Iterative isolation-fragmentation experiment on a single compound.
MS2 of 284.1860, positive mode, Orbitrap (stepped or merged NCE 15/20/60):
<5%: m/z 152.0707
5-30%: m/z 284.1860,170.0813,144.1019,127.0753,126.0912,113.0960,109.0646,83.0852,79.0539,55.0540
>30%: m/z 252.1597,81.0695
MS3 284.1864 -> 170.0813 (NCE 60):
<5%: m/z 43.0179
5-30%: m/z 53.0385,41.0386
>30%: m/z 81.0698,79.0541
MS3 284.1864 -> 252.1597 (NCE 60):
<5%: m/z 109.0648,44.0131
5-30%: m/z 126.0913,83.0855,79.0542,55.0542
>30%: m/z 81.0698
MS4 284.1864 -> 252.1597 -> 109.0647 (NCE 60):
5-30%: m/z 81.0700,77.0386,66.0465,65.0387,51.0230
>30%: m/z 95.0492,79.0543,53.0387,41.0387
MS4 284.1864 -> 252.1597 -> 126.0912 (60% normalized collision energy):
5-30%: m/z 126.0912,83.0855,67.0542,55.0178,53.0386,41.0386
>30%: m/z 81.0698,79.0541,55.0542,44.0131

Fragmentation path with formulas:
C15H26NO4+ -(C7H14O)-> C8H12NO3+
C15H26NO4+ -(CH4O)-> C14H22NO3+ -(C7H13NO2)-> C7H9O+
C15H26NO4+ -(CH4O)-> C14H22NO3+ -(C7H10O2)-> C7H12NO+
What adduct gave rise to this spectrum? [M+H]+. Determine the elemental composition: C15H25NO4. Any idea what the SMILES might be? COC1(C(=O)NC2CCC(C(=O)O)CC2)CCCCC1.
